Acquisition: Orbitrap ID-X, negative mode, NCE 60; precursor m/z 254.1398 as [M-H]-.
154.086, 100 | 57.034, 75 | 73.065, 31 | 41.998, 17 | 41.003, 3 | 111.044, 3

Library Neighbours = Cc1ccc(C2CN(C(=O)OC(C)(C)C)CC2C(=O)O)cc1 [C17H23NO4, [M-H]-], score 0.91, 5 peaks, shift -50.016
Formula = C13H21NO4
Fragments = 73.065 C4H9O-, 57.034 C3H5O-, 41.998 CNO-
Groups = carboxylic acid, carbamate, pyrrolidine
Smiles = CC(C)(C)OC(=O)N1CC2CCCC2(C(=O)O)C1
